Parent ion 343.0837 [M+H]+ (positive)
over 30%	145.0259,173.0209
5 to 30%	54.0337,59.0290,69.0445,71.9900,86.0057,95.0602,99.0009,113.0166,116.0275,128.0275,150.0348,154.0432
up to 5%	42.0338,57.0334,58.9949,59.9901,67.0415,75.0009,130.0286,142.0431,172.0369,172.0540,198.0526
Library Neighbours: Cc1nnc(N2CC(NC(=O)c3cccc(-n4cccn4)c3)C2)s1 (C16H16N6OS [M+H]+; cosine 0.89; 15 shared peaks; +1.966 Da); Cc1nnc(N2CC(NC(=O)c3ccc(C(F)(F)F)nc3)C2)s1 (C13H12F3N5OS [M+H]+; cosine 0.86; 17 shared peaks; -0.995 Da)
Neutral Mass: 342.0762
Formula: C14H13F3N4OS
Fragments: 173.0209 C8H4F3O+, 154.0432 C6H8N3S+, 145.0259 C7H4F3+
Rdbe: 9
Groups: amide, benzene ring, trifluoromethyl
Smiles: C(F)(F)(F)c1ccccc1C(=O)NC1CN(c2nnc(C)s2)C1
Instrument: Orbitrap ID-X
Collision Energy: NCE 60
